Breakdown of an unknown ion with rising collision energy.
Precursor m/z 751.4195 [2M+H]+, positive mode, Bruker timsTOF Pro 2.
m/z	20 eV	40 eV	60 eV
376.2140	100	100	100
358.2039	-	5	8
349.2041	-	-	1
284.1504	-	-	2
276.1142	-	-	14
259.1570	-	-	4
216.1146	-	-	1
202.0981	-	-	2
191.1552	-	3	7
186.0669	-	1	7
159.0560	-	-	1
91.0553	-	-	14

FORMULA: C22H25N5O
SMILES: Cc1ccc(-n2cnnc2)c(C(=O)N2CCN(Cc3ccccc3)C(C)C2)c1
NAME: 1-benzyl-2-methyl-4-[5-methyl-2-(4H-1,2,4-triazol-4-yl)benzoyl]piperazine
